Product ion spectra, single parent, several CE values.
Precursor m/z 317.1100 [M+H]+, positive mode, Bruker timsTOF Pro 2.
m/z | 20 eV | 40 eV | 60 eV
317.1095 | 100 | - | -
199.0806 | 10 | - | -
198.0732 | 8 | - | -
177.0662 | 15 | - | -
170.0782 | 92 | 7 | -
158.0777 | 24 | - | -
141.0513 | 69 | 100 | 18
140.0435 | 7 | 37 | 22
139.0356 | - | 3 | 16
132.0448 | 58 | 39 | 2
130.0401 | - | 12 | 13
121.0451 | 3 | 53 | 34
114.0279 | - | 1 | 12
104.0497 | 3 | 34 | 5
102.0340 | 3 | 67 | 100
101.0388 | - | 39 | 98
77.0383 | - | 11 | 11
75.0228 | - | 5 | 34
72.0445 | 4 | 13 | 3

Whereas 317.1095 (C17H15F2N2O2+) is the most intense fragment under gentle conditions, 102.0340 (C7H4N+) prevails under harsh ones.
FRAGMENTS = 177.0662 C9H9N2O2+; 170.0782 C9H10F2N+; 158.0777 C8H10F2N+; 141.0513 C8H7F2+; 140.0435 C8H6F2+; 139.0356 C8H5F2+; 132.0448 C8H6NO+; 121.0451 C8H6F+
FORMULA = C17H14F2N2O2
SMILES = N#Cc1ccc(OCC(=O)NCCc2cc(F)cc(F)c2)cc1
NAME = 2-(4-cyanophenoxy)-N-[2-(3,5-difluorophenyl)ethyl]acetamide
